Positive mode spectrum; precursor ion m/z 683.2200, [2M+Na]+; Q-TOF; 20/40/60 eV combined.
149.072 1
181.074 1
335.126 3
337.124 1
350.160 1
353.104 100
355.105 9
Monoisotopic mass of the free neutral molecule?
330.1150
What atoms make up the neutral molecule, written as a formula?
C16H18N4O2S
Main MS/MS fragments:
353.104 C16H18N4NaO2S+
Structure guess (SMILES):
Cc1cccc(-n2ccnc2S(=O)(=O)CCCc2cn[nH]c2)c1
